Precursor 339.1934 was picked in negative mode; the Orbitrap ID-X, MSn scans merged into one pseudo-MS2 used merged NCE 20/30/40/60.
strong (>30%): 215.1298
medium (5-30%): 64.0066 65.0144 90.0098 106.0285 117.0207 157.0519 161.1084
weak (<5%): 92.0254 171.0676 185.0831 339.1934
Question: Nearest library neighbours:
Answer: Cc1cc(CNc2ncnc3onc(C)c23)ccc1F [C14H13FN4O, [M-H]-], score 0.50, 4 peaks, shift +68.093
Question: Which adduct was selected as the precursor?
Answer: [M-H]-
Question: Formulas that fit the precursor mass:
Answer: C18H24N6O (-1.4 ppm), C16H34FO2PS (+1.6 ppm), C16H33ClO5 (-2.9 ppm), C15H33FN2OS2 (-3.4 ppm); 17 CHNOPSFCl formulas within 5 ppm
Question: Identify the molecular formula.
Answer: C18H24N6O
Question: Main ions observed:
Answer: 215.1298 C12H15N4-; 117.0207 C5HN4-; 90.0098 C4N3-
Question: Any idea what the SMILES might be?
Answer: CCCC(CCC)C(=O)Nc1c(C#N)cnn1-c1nc(C)cc(C)n1
Question: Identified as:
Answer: N-[1-(4,6-dimethylpyrimidin-2-yl)-4-cyanopyrazol-5-yl]-2-propylpentanamide
